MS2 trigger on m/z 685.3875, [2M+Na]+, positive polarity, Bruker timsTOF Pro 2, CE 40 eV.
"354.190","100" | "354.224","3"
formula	C17H25N5O2
fragments	354.190 C17H25N5NaO2+
